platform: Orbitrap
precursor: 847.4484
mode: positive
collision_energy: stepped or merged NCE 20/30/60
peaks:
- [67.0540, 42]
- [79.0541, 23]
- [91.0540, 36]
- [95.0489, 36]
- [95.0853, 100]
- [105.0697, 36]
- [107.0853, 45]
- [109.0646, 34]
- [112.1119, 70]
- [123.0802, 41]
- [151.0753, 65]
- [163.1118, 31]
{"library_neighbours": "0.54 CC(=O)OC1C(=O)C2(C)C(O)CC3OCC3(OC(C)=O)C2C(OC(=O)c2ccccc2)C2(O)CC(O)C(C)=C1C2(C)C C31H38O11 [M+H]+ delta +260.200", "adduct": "[M+H]+", "formula": "C46H62N4O11", "fragments": "112.1119 C7H14N+; 107.0853 C8H11+; 95.0853 C7H11+; 79.0541 C6H7+; 67.0540 C5H7+", "rdbe": "18", "groups": "ester, lactam, ketone, phenol, alcohol, methoxy, tertiary amine", "smiles": "O=C1c2c3c(C)c(O)c4c(O)c(c5c(c24)=NC2(CCN(CC(C)C)CC2)N=5)NC(=O)C(C)=CC=CC(C)C(O)C(C)C(O)C(C)C(OC(C)=O)C(C)C(OC)C=COC1(C)O3", "name": "rifabutin"}
